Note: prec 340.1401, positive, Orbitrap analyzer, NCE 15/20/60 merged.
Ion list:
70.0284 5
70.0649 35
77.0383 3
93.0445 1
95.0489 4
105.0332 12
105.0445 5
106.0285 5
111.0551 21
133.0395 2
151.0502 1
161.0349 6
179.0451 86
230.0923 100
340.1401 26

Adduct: [M+H]+
Formula: C17H17N5O3
Smiles: Cc1nccc(OC2CCN(C(=O)c3cc(-c4ccco4)[nH]n3)C2)n1
